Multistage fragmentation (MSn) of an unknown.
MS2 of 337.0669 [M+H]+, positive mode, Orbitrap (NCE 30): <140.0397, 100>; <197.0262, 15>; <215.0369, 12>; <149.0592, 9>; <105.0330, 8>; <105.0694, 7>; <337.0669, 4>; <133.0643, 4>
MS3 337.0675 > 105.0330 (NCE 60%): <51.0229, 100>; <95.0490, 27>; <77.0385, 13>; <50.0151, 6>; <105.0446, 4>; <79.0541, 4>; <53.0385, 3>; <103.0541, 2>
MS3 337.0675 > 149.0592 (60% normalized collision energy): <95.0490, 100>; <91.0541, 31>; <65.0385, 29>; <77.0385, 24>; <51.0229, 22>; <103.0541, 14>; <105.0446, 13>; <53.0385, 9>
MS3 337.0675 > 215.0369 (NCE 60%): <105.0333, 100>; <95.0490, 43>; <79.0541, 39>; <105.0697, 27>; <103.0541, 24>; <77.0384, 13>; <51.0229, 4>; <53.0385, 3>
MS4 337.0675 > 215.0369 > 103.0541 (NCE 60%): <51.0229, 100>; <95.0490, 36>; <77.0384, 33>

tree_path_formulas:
C15H17N2O3S2+ -(C8H12N2O2S2)-> C7H5O+
- What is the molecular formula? C15H16N2O3S2
- Structural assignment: c1ccc2c(c1S(=O)(=O)Nc1ccc(SC)cn1)OCCC2
